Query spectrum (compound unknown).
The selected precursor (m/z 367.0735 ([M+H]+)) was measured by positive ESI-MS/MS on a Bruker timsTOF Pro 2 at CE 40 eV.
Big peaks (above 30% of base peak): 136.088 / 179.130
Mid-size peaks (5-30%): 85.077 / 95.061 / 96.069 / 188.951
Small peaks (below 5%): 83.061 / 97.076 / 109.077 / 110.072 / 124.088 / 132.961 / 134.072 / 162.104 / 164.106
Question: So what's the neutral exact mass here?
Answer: 366.0650
Question: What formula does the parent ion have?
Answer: C16H17Cl2N4O2+
Question: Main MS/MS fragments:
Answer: 188.951 C7H3Cl2O2+; 179.130 C9H15N4+; 136.088 C7H10N3+; 96.069 C5H8N2+; 95.061 C5H7N2+
Question: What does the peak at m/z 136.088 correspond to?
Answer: C7H10N3+
Question: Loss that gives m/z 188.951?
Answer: C9H14N4
Question: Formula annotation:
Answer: C16H16Cl2N4O2
Question: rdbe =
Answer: 10
Question: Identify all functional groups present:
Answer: amide, phenol, aniline nitrogen, benzene ring, piperazine, aryl chloride
Question: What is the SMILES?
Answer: c1(C(=O)N2CCN(c3nccnc3C)CC2)c(O)cc(Cl)cc1Cl
Question: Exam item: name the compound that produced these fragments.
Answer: 3,5-dichloro-2-[4-(3-methylpyrazin-2-yl)piperazine-1-carbonyl]phenol
